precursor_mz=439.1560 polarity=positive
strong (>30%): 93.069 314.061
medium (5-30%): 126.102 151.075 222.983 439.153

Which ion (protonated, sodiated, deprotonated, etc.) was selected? [M+H]+. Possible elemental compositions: C15H32FO9PS (-0.3 ppm), C20H27ClN4O3S (-1.2 ppm), C17H27F5O5S (-2.8 ppm), C12H26Cl2F2N8O3 (+3.3 ppm); 127 CHNOPSFCl formulas within 5 ppm. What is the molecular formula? C20H27ClN4O3S. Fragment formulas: 314.061 C14H17ClNO3S+, 93.069 C7H9+. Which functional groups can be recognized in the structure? methoxy; sulfonamide; benzene ring; piperidine; pyrrolidine; aryl chloride. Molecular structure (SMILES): COc1ccc(Cl)cc1S(=O)(=O)N1C2CCC1CC(n1cc(C(C)(C)C)nn1)C2. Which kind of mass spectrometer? Orbitrap ID-X. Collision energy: NCE 30%.
